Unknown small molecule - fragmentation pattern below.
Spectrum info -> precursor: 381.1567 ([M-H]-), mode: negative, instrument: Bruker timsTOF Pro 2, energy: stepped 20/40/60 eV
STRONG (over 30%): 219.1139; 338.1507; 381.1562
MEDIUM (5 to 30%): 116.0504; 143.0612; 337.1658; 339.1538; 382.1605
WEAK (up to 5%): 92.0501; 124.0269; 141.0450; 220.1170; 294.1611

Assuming [M-H]-, subtracting the adduct gives 381.1567 + 1.0073 = 382.1640 Da for the neutral.
Mass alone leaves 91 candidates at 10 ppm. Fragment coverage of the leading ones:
C20H22N4O4 -0.3 ppm, 84%
C15H23ClN8O2 +1.9 ppm, 82%
C14H23N8O3P +2.4 ppm, 81%
The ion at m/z 294.1611 discriminates the candidates: C20H22N4O4 gives C18H20N3O-, while C15H23ClN8O2 offers no subformula.
Selected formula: C20H22N4O4 (error -0.3 ppm, RDBE 12).
Top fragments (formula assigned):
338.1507 C19H20N3O3-, loss of isocyanic acid (CHNO)
337.1658 C19H21N4O2-, loss of carbon dioxide (CO2)
294.1611 C18H20N3O-, loss of C2HNO3
143.0612 C9H7N2-, loss of C11H14N2O4
The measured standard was 1-(5-carbamoyl-1-phenyl-1H-pyrazole-3-carbonyl)-octahydro-1H-indole-2-carboxylic acid (C20H22N4O4), SMILES NC(=O)c1cc(C(=O)N2C(C(=O)O)CC3CCCCC32)nn1-c1ccccc1.
